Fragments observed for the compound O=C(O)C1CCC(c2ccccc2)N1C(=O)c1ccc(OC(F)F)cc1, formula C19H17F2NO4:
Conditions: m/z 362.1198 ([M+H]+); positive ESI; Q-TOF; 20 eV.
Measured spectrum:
strong (>30%): 146.0971 171.0257 [C8H5F2O2+]
medium (5-30%): 188.0520 [C8H8F2NO2+] 316.1149 [C18H16F2NO2+] 362.1199 [C19H18F2NO4+]
weak (<5%): 129.0704 [C10H9+]
